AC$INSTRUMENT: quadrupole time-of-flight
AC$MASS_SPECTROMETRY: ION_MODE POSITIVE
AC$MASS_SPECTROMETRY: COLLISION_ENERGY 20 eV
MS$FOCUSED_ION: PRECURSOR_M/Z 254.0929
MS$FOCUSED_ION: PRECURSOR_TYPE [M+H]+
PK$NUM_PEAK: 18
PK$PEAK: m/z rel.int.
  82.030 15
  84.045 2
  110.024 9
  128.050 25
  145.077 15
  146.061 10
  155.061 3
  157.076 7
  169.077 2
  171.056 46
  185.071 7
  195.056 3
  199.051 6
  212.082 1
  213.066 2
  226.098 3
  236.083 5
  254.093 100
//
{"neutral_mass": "253.0851", "precursor_ion": "C14H12N3O2+", "fragments": "171.056 C10H7N2O+, 145.077 C9H9N2+, 128.050 C9H6N+, 110.024 C5H4NO2+, 82.030 C4H4NO+", "formula": "C14H11N3O2", "rdbe": "11", "groups": "amide, benzene ring, pyridine", "smiles": "Cc1cc(C(=O)Nc2ccc3ccccc3n2)on1", "name": "3-methyl-N-(quinolin-2-yl)-1,2-oxazole-5-carboxamide"}
